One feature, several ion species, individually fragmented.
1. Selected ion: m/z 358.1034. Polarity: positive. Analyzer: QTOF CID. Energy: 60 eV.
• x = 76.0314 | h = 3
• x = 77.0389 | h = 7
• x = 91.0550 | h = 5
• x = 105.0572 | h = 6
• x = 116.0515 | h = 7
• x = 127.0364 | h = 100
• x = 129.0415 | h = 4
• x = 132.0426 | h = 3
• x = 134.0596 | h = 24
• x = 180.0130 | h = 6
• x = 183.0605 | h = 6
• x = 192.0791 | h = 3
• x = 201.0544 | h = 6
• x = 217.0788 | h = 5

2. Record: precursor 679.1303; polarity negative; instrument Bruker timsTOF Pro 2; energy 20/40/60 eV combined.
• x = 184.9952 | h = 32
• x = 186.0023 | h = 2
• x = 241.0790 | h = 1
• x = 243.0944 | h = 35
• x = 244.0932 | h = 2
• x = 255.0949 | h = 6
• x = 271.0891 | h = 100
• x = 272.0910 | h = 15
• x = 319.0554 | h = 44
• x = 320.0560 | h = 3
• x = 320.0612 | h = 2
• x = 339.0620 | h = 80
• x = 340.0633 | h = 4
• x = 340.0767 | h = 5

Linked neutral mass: 340.0696 from 358.1034 as [M+NH4]+; 340.0688 from 679.1303 as [2M-H]-
Write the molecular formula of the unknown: C15H14F2N2O3S
For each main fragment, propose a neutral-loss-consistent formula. from the [2M-H]- precursor, 339.0620 C15H13F2N2O3S-
Propose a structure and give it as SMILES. NC(=O)c1cccc(CNS(=O)(=O)Cc2c(F)cccc2F)c1
What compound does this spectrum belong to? 3-{[(2,6-difluorophenyl)methanesulfonamido]methyl}benzamide
